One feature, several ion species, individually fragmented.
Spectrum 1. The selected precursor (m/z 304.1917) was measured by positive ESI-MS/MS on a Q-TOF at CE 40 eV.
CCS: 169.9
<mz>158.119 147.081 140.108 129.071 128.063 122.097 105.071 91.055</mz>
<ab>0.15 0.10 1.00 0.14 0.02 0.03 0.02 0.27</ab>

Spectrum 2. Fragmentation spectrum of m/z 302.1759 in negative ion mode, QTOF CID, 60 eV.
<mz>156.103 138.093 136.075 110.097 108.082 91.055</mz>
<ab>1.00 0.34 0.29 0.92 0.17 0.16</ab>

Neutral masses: 303.1844 from 304.1917 as [M+H]+; 303.1832 from 302.1759 as [M-H]-.
FORMULA: C18H25NO3
FRAGMENTS: from the [M-H]- precursor, 156.103 C8H14NO2-, 138.093 C8H12NO-, 136.075 C8H10NO-, 110.097 C7H12N-, 108.082 C7H10N-
SMILES: O=C(O)CCC1CCCCN1C(=O)CCCc1ccccc1
